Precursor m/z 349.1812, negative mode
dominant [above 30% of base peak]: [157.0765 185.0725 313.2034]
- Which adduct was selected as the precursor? [M+Cl]-
- Possible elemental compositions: C8H27FN10S (-2.2 ppm), C10H28ClFN8 (+2.7 ppm), C18H26N4O (+3.6 ppm), C12H28F2N4O3 (-3.7 ppm), C17H30O5 (+7.9 ppm); 13 CHNOPSFCl formulas within 10 ppm
- Chemical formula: C18H26N4O
- Assign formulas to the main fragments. 313.2034 C18H25N4O-; 185.0725 C11H9N2O-; 157.0765 C10H9N2-
- Neutral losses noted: ClH (hydrogen chloride) to 313.2034
- Annotated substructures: amide, primary amine, benzene ring, piperidine, imidazole
- What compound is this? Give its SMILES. Cc1cccc2[nH]c(CCC(=O)N3CCCC(C(C)N)C3)nc12
- State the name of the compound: 1-[3-(1-aminoethyl)piperidin-1-yl]-3-(4-methyl-1H-1,3-benzodiazol-2-yl)propan-1-one
- Instrument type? Bruker timsTOF Pro 2
- Energy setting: 40 eV
- Collision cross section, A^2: 185.8
